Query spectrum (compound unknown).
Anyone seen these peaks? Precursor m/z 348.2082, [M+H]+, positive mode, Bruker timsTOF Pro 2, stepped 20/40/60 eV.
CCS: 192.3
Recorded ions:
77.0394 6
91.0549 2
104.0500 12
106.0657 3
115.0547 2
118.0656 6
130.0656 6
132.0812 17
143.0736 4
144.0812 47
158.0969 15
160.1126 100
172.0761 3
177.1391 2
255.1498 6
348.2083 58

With [M+H]+ as the ion type, we get M = 348.2082 - 1.0073 = 347.2009.
Entry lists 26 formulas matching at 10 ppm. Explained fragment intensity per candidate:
C19H26FN3O2 +0.1 ppm, 97%
C20H30NO2P -1.4 ppm, 96%
C21H30ClNO -1.9 ppm, 94%
C22H25N3O +3.3 ppm, 97%
C19H29N3OS -6.4 ppm, 97%
Result: C22H25N3O (+3.3 ppm, RDBE 12). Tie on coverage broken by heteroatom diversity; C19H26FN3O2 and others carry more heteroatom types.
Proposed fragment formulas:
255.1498 C16H19N2O+, loss of C6H7N
160.1126 C11H14N+, loss of C11H12N2O
158.0969 C11H12N+, loss of C11H14N2O
144.0812 C10H10N+, loss of C12H16N2O
132.0812 C9H10N+, loss of C13H16N2O
130.0656 C9H8N+, loss of C13H18N2O; indolylmethyl (quinolinium)
104.0500 C7H6N+, loss of C15H20N2O
Product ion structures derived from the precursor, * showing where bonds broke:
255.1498 *CCCC(C*)NC(=O)Cc1c[nH]c2c(C)cccc12
160.1126 *C1CCCN(c2ccccc2)C1
158.0969 *C1CCCN(c2ccccc2)C1
144.0812 *Cc1c[nH]c2c(C)cccc12
Formula C22H25N3O - structure Cc1cccc2c(CC(=O)NC3CCCN(c4ccccc4)C3)c[nH]c12.
